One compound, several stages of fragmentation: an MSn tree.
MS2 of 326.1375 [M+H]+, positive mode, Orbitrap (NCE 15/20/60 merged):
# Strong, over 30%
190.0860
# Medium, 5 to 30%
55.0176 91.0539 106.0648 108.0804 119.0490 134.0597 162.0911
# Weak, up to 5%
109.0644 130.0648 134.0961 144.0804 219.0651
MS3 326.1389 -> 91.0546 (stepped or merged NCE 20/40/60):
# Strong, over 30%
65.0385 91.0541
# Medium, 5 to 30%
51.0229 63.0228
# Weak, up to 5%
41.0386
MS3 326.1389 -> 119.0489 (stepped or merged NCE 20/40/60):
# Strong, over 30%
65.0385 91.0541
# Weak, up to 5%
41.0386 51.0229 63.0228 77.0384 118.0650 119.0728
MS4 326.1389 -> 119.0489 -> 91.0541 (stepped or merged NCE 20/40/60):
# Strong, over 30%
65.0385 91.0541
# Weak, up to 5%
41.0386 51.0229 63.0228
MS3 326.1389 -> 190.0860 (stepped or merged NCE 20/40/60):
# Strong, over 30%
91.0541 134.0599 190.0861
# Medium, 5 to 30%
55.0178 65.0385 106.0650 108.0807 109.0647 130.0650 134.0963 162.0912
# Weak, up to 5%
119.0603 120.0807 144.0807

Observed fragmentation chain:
C19H20NO4+ -(C12H13NO4)-> C7H7+
C19H20NO4+ -(C11H13NO3)-> C8H7O+ -(CO)-> C7H7+
C19H20NO4+ -(C8H8O2)-> C11H12NO2+
Which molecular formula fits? C19H19NO4. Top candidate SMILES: Cc1ccccc1NC(=O)CCC(=O)OCC(=O)c1ccccc1.
